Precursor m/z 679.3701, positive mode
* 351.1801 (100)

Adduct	[2M+Na]+
Formula	C18H24N4O2
Precursor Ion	C36H48N8NaO4+
Rdbe	9
Instrument	Bruker timsTOF Pro 2
Collision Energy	60 eV
Ccs	268.2
